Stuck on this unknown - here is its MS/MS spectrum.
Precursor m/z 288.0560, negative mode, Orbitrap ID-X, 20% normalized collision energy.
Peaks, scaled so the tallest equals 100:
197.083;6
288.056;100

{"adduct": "[M-H]-", "neutral_mass": "289.0633", "formula": "C12H11N5O2S", "groups": "sulfonamide; pyridine; pyrazole; pyrimidine", "smiles": "Cc1cnn2cc(NS(=O)(=O)c3cccnc3)cnc12"}
